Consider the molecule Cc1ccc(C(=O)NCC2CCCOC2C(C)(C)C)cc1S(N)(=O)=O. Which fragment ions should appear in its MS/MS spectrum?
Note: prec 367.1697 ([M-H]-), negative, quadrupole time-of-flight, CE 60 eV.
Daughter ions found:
strong (>30%): 79.9812 [H2NO2S-]
medium (5-30%): 61.9709 [NOS-] 63.9623 [O2S-] 146.0607 [C9H8NO-] 169.0207 [C7H7NO2S-]
weak (<5%): 78.9732 [HNO2S-] 106.0657 [C7H8N-] 170.0269 [C7H8NO2S-] 210.0236 [C9H8NO3S-]
Ion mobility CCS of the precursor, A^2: 198.9
